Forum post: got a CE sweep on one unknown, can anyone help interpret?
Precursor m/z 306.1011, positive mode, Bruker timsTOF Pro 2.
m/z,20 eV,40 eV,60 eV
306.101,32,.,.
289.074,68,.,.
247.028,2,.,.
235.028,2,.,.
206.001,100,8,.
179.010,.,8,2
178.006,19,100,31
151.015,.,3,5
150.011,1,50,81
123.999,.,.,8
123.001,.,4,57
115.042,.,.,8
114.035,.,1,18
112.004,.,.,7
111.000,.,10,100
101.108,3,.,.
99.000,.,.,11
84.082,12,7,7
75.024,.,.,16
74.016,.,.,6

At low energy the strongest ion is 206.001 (C10H5ClNO2+), but at high energy 111.000 (C6H4Cl+) outgrows it.
1. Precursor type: [M+H]+
2. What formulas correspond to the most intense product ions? 289.074 C15H14ClN2O2+, 206.001 C10H5ClNO2+, 178.006 C9H5ClNO+, 150.011 C8H5ClN+, 114.035 C8H4N+, 111.000 C6H4Cl+, 84.082 C5H10N+, 75.024 C6H3+
3. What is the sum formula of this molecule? C15H16ClN3O2
4. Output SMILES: NC1CCN(C(=O)c2conc2-c2ccc(Cl)cc2)CC1
